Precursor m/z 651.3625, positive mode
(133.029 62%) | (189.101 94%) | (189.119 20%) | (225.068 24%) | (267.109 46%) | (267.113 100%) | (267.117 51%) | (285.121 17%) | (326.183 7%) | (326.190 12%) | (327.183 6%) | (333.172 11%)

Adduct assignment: [2M+H]+. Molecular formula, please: C19H23N3O2. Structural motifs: amide, benzene ring, pyridine. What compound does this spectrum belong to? N1-(propan-2-yl)-N3-propyl-N1-(pyridin-3-yl)benzene-1,3-dicarboxamide. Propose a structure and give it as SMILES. C(=O)(c1cccc(C(=O)NCCC)c1)N(c1cccnc1)C(C)C. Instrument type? Bruker timsTOF Pro 2. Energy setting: 60 eV. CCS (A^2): 253.8.
